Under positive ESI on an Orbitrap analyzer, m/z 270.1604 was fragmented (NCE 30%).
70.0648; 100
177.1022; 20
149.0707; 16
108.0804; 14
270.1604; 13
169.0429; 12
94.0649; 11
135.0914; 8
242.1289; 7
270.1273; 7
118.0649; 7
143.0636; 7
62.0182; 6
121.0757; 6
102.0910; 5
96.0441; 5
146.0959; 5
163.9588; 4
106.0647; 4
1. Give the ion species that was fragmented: [M+H]+
2. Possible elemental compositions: C16H19N3O (+1.2 ppm), C13H20FN3O2 (-3.1 ppm), C8H23N5O3S (+3.6 ppm), C14H24NO2P (-5.0 ppm); 5 CHNOPSFCl formulas within 5 ppm
3. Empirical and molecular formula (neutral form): C16H19N3O
4. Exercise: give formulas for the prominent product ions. 177.1022 C10H13N2O+; 149.0707 C8H9N2O+; 108.0804 C7H10N+; 94.0649 C6H8N+; 70.0648 C4H8N+
